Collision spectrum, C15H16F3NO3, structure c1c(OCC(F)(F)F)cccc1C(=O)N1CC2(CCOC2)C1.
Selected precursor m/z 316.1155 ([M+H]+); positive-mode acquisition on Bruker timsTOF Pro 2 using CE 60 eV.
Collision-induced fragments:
mz,intensity,formula
83.0297,999,
111.0243,930,
92.0260,488,C6H4O+
127.0358,347,C7H5F2+
175.0366,299,C8H6F3O+
203.0361,266,
77.0390,126,C6H5+
125.0397,95,
